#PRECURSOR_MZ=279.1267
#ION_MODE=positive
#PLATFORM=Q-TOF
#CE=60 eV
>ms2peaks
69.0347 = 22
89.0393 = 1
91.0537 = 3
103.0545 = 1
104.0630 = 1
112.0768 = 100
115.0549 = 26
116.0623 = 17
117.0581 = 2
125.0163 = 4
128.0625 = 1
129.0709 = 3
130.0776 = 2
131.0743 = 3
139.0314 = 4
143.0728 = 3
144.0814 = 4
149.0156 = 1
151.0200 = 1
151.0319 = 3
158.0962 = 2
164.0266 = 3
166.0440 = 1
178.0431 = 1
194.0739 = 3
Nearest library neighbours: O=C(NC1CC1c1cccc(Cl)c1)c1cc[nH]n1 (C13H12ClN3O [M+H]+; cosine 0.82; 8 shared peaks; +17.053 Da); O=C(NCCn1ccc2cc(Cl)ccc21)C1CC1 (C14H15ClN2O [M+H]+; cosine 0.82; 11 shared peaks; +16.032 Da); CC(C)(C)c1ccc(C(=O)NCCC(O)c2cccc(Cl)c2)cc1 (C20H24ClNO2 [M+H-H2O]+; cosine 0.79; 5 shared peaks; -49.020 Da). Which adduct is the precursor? [M+H]+. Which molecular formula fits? C15H19ClN2O. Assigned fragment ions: 144.0814 C10H10N+, 139.0314 C8H8Cl+, 131.0743 C9H9N+, 125.0163 C7H6Cl+, 116.0623 C9H8+, 115.0549 C9H7+, 112.0768 C6H10NO+, 69.0347 C4H5O+. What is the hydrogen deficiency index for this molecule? 7. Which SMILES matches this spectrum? O=C(NCCN1CCc2c(Cl)cccc2C1)C1CC1.
